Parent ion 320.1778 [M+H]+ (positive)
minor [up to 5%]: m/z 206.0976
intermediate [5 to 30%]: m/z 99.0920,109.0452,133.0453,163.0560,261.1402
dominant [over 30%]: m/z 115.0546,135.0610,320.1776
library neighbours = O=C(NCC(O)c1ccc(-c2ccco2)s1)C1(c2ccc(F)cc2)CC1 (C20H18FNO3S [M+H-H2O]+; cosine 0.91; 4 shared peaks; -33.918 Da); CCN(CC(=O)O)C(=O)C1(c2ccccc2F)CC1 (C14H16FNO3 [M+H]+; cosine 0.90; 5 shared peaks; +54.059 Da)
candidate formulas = C17H22FN3O2 (+2.9 ppm), C12H22F5N3O (+7.0 ppm), C10H19F2N9O (+7.7 ppm), C12H20F3N7 (-8.5 ppm), C16H30ClNOS (-9.8 ppm); 24 CHNOPSFCl formulas within 10 ppm
formula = C17H22FN3O2
smiles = CNC(=O)CN1CCN(C(=O)C2(c3ccc(F)cc3)CC2)CC1
instrument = Bruker timsTOF Pro 2
collision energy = 20/40/60 eV combined
ccs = 178.3
